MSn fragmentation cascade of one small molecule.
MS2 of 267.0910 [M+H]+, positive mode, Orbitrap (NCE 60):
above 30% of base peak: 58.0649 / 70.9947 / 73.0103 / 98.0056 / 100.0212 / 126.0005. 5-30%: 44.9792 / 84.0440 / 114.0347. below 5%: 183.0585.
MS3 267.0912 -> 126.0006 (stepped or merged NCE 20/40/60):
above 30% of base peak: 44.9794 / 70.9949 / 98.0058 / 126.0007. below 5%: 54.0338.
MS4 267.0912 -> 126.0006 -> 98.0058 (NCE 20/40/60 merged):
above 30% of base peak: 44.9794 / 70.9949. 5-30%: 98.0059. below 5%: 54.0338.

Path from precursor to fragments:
C11H15N4O2S+ -(C6H11N3O)-> C5H4NOS+ -(CO)-> C4H4NS+
FORMULA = C11H14N4O2S
SMILES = Cc1nc(C(C)(C)NC(=O)c2scnc2C)no1
